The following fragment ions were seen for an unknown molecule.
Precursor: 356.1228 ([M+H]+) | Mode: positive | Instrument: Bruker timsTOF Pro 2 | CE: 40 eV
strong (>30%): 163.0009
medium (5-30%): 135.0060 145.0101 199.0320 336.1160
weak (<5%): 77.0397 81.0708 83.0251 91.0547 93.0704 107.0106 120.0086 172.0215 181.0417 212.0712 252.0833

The [M+H]+ assignment implies a neutral mass of 356.1228 - 1.0073 = 355.1155 Da.
10 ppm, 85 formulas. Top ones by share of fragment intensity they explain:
C11H14FN9O4 +0.7 ppm, 100%
C16H19F2N3O2S -3.0 ppm, 100%
C16H16F3N3O3 +3.2 ppm, 100%
Coverage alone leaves C16H16F3N3O3 and C11H14FN9O4 tied. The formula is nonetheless C16H16F3N3O3 (+3.2 ppm, RDBE 9).
Top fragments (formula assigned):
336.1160 C16H16F2N3O3+, loss of hydrogen fluoride (FH)
163.0009 C6H2F3O2+, loss of C10H15N3O
145.0101 C6H3F2O2+, loss of C10H14FN3O
135.0060 C5H2F3O+, loss of C11H15N3O2
93.0704 C7H9+, loss of C9H8F3N3O3
Pieces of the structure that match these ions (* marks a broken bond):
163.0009 *C(=O)c1ccoc1C(F)(F)F
135.0060 *c1ccoc1C(F)(F)F
The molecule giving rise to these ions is Cc1noc(C23CCCC2CN(C(=O)c2ccoc2C(F)(F)F)C3)n1 (C16H16F3N3O3).
